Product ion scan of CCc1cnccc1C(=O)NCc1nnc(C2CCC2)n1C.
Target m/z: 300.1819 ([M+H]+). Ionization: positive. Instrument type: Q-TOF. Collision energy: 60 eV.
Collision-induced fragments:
- 163.087	9 [C9H11N2O+]
- 134.060	83 [C8H8NO+]
- 133.053	6 [C6H5N4+]
- 122.071	25 [C6H8N3+]
- 116.050	13 [C8H6N+]
- 110.071	59 [C5H8N3+]
- 106.066	100 [C7H8N+]
- 105.070	22
- 79.055	26
- 78.034	44 [C5H4N+]
- 77.039	29 [C6H5+]
- 68.050	9
